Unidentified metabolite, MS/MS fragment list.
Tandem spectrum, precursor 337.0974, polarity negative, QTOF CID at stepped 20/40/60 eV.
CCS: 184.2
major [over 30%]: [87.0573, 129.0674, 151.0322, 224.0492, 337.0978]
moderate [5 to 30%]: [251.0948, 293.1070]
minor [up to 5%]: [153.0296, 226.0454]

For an [M-H]- ion, the uncharged species has mass 337.0974 + 1.0073 = 338.1047 Da.
Neutral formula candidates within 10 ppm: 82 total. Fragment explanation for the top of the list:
C12H20FN2O6P +1.1 ppm, 100%
C12H12F2N8O2 -1.3 ppm, 100%
C16H19ClN2O4 +4.0 ppm, 99%
C15H19N2O5P +4.5 ppm, 100%
C9H13F3N8O3 -4.7 ppm, 100%
Candidates C16H19ClN2O4 and C12H12F2N8O2 share identical fragment coverage; final call C16H19ClN2O4 (+4.0 ppm, RDBE 8).
Product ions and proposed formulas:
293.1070 C15H18ClN2O2-, loss of carbon dioxide (CO2)
224.0492 C11H11ClNO2-, loss of C5H7NO2
151.0322 C9H8Cl-, loss of C7H10N2O4
129.0674 C5H9N2O2-, loss of C11H9ClO2
87.0573 C3H7N2O-, loss of C13H11ClO3
Substructure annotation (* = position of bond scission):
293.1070 *C1CN(C(=O)CN(C)C(C)=O)CC1c1ccc(Cl)cc1
224.0492 *N1CC(C(=O)O)C(c2ccc(Cl)cc2)C1
129.0674 *N(*)C(=O)CN(C)C(C)=O
Identity: (3S,4R)-4-(4-chlorophenyl)-1-[2-(N-methylacetamido)acetyl]pyrrolidine-3-carboxylic acid, C16H19ClN2O4, structure CC(=O)N(C)CC(=O)N1CC(C(=O)O)C(c2ccc(Cl)cc2)C1.
The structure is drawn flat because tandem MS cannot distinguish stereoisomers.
